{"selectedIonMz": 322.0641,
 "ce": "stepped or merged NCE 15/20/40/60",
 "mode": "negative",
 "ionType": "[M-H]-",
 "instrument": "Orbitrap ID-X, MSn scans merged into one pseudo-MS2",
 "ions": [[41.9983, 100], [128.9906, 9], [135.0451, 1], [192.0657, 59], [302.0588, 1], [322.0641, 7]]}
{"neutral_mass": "323.0724", "candidate_formulas": "C19H14ClNO2 (+0.2 ppm), C10H18N3O5PS (+2.8 ppm), C15H12F3N3S (+3.0 ppm), C16H15ClFNO3 (-3.3 ppm), C7H17ClF2N5O3P (-3.7 ppm); 38 CHNOPSFCl formulas within 5 ppm", "formula": "C16H15ClFNO3", "rdbe": "9", "smiles": "O=C(NCC1(O)CCCc2occc21)c1c(F)cccc1Cl"}
